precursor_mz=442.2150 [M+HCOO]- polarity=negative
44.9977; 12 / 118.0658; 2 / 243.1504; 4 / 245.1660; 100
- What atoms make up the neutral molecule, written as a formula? C23H28FN3O2
- Looking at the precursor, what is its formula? C24H29FN3O4-
- Connectivity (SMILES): Cc1ccc(CNC(=O)C2(C)CCN(C(=O)Nc3ccc(C)c(F)c3)CC2)cc1
- Structure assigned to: N1-(3-FLUORO-4-METHYLPHENYL)-4-METHYL-N4-[(4-METHYLPHENYL)METHYL]PIPERIDINE-1,4-DICARBOXAMIDE
- Instrument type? Orbitrap ID-X
- Which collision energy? NCE 60%
